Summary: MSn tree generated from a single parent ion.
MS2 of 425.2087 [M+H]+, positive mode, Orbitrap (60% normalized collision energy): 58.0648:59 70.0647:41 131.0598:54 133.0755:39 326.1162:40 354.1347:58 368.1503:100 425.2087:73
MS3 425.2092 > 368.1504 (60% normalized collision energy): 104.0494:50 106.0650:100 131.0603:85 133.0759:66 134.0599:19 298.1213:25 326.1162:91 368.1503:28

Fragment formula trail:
C25H25N6O+ -(C3H7N)-> C22H18N5O+
FORMULA	C25H24N6O
NAME	meta-Hoechst
SMILES	CN1CCN(c2ccc3nc(-c4ccc5nc(-c6cccc(O)c6)[nH]c5c4)[nH]c3c2)CC1
